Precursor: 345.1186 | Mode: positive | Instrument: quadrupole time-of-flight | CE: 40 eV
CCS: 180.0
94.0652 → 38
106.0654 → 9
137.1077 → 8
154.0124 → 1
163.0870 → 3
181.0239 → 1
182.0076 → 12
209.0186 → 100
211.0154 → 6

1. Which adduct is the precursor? [M+H]+
2. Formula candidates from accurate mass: C17H17FN4OS (+1.8 ppm), C16H22ClFN2OS (-3.5 ppm), C21H19ClF2 (-8.8 ppm); 78 CHNOPSFCl formulas within 10 ppm
3. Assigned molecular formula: C17H17FN4OS
4. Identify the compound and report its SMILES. Cc1c(F)ccc2sc(NC(=O)N(C)CCc3ccccn3)nc12
